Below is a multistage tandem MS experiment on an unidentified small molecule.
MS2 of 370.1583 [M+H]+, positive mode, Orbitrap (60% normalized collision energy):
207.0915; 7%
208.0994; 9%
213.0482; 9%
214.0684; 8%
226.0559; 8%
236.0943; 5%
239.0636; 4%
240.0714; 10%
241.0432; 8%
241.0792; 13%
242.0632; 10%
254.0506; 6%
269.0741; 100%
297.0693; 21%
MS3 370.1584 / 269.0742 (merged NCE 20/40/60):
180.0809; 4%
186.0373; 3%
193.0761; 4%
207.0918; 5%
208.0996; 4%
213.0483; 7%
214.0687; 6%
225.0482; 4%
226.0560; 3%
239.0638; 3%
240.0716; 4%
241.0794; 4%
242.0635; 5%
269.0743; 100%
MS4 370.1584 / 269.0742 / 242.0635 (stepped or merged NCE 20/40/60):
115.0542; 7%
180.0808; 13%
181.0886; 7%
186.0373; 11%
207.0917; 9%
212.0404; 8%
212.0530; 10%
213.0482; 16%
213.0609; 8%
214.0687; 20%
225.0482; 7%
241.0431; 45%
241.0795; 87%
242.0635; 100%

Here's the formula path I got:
C20H24N3O2S+, minus C5H11NO gives C15H13N2OS+, minus CHN gives C14H12NOS+
Give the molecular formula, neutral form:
C20H23N3O2S
Q: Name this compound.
1-amino-N,N-diethyl-5-(furan-2-yl)-6,7,8,9-tetrahydrothieno[2,3-c]isoquinoline-2-carboxamide
Which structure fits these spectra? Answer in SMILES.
n1c(-c2ccco2)c2c(c3c(N)c(C(=O)N(CC)CC)sc13)CCCC2
